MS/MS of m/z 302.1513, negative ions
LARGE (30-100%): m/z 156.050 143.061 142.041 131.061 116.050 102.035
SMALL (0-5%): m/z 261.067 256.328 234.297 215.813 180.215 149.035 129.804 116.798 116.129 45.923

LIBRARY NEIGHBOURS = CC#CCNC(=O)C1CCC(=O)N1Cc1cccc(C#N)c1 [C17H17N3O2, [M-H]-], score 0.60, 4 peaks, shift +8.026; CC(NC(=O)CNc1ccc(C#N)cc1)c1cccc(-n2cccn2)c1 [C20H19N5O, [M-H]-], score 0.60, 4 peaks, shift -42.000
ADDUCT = [M-H]-
NEUTRAL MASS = 303.1583
CANDIDATE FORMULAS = C16H21N3O3 (+0.9 ppm), C11H22ClN7O (+3.8 ppm), C9H18FN9O2 (+6.0 ppm); 20 CHNOPSFCl formulas within 10 ppm
FORMULA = C16H21N3O3
FRAGMENTS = 143.061 C9H7N2-; 116.050 C8H6N-; 102.035 C7H4N-
GROUPS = carboxylic acid; amide; benzene ring; pyrazole
SMILES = Cn1nc(C(=O)N(CC(=O)O)CC(C)(C)C)c2ccccc21
INSTRUMENT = Bruker timsTOF Pro 2
COLLISION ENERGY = 60 eV
CCS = 187.1
